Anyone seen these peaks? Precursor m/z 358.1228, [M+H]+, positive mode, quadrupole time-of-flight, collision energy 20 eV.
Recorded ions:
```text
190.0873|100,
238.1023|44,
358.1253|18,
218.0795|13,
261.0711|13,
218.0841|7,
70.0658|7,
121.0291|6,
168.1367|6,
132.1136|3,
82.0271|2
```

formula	C18H19N3O3S
smiles	O=C(Nc1nc(C2CC2)cs1)C1CCCN1C(=O)c1ccccc1O
